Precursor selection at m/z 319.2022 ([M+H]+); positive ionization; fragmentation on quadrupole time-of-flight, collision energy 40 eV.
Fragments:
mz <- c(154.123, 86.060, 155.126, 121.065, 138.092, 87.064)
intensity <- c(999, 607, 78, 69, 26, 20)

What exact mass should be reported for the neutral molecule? 318.1943. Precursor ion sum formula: C18H27N2O3+. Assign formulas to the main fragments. 154.123 C9H16NO+, 121.065 C8H9O+, 86.060 C4H8NO+. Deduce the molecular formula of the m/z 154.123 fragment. C9H16NO+. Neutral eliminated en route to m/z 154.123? C9H11NO2. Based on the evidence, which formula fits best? C18H26N2O3. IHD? 7. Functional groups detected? amide; phenol; tertiary amine; benzene ring; morpholine. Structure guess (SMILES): O=C(NCCc1cccc(O)c1)C1COCCN1C1CCCC1.
